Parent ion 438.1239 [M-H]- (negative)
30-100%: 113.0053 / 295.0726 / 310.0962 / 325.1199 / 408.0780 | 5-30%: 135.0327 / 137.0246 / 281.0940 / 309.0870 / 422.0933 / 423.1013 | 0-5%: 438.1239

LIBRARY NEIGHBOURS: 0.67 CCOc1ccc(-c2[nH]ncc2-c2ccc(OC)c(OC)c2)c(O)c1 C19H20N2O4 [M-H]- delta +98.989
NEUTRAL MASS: 439.1314
FORMULA: C21H21N5O4S
PRECURSOR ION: C21H20N5O4S-
FRAGMENTS: 423.1013 C20H17N5O4S-; 422.0933 C20H16N5O4S-; 408.0780 C19H14N5O4S-
SMILES: c1(OC)cc(C(=O)Nc2ccc(-c3nn4c(C)nnc4s3)cc2C)cc(OC)c1OC
INSTRUMENT: Orbitrap ID-X
COLLISION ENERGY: NCE 45%
